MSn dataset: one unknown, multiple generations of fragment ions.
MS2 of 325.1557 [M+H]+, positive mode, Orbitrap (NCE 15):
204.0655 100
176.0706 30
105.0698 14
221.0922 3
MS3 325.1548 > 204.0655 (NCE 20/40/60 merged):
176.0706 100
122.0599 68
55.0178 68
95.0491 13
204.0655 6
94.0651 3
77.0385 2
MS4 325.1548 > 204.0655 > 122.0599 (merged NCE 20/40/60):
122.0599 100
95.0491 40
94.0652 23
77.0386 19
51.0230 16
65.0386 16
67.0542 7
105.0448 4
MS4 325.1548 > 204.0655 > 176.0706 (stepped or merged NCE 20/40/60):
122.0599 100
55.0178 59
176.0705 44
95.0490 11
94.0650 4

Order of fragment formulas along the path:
C19H21N2O3+ -(C8H11N)-> C11H10NO3+ -(C4H2O2)-> C7H8NO+
C19H21N2O3+ -(C8H11N)-> C11H10NO3+ -(CO)-> C10H10NO2+
- Best-fit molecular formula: C19H20N2O3
- Resolved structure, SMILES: CC(NC(=O)CN1C(=O)CCOc2ccccc21)c1ccccc1
